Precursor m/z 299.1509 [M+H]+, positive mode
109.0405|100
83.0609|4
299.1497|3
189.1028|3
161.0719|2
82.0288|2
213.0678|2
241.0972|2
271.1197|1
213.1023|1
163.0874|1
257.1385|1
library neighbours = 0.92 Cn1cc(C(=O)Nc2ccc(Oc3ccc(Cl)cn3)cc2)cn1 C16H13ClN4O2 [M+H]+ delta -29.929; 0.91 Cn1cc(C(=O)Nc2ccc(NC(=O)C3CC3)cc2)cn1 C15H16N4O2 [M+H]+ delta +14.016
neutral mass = 298.1430
candidate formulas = C16H18N4O2 (+2.2 ppm), C9H15FN10O (+7.3 ppm), C13H28ClO3P (-9.5 ppm); 28 CHNOPSFCl formulas within 10 ppm
formula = C16H18N4O2
fragments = 109.0405 C5H5N2O+; 83.0609 C4H7N2+
groups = amide; lactam; benzene ring; pyrazole
smiles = CCN1C(=O)CCc2cc(NC(=O)c3cnn(C)c3)ccc21
instrument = Bruker timsTOF Pro 2
collision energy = 40 eV
ccs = 178.1
